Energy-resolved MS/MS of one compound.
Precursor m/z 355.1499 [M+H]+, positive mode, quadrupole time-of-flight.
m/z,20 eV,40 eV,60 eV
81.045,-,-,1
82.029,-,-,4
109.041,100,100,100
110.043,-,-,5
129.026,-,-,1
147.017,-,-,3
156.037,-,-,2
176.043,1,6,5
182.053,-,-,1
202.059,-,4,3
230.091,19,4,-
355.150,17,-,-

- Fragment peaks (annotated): 230.091 C10H11F3N3+, 109.041 C5H5N2O+
- Which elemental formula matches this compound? C15H17F3N6O
- Elucidated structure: c1cnc(N2CCC(NC(=O)c3cnn(C)c3)CC2)nc1C(F)(F)F
